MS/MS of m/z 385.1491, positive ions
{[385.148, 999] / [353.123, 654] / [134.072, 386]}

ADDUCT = [M+H]+
NEUTRAL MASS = 384.1409
FORMULA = C17H19F3N4O3
NEUTRAL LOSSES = CH4O (methanol) to 353.123
SMILES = COCc1nc2n(n1)CC(NC(=O)c1cccc(OCC(F)(F)F)c1)CC2
INSTRUMENT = Bruker timsTOF Pro 2
COLLISION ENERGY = 20 eV
CCS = 193.4
